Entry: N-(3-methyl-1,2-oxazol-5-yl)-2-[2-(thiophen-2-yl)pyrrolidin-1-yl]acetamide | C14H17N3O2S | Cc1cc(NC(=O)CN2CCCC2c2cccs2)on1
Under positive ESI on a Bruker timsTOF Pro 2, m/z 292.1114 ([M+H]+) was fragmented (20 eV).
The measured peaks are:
MAJOR, 30-100%: m/z 137.043 [C8H9S+] / 166.069 [C9H12NS+] / 208.109 [C10H14N3O2+] / 292.112 [C14H18N3O2S+]
MODERATE, 5-30%: m/z 194.093 [C9H12N3O2+] / 168.072 [C8H12N2S+] / 97.011 [C5H5S+] / 111.027 [C6H7S+] / 99.055 [C4H7N2O+] / 139.038 [C5H5N3O2+]
MINOR, 0-5%: m/z 110.060 [C6H8NO+] / 182.093 [C8H12N3O2+] / 135.026 [C8H7S+] / 103.054 / 127.087 [C6H11N2O+] / 111.056 [C5H7N2O+]
